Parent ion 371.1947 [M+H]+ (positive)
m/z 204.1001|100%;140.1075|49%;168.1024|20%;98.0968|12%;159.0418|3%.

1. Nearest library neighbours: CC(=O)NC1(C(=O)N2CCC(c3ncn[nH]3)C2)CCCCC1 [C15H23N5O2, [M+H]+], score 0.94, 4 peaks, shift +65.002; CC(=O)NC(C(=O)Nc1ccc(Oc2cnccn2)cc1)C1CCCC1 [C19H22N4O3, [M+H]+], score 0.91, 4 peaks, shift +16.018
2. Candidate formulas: C15H31ClN2O6 (+1.0 ppm), C19H25F3N2O2 (+1.7 ppm), C19H28F2N2OS (-4.4 ppm), C22H22N6 (-8.6 ppm), C17H33F2O2PS (-8.8 ppm); 64 CHNOPSFCl formulas within 10 ppm
3. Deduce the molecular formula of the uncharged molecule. C19H25F3N2O2
4. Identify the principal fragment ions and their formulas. 204.1001 C10H13F3N+; 168.1024 C9H14NO2+; 140.1075 C8H14NO+
5. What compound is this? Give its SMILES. CCN(Cc1ccc(C(F)(F)F)cc1)C(=O)C(CC1CCC1)NC(C)=O
6. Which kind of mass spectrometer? Bruker timsTOF Pro 2
7. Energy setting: 20 eV
8. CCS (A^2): 184.7
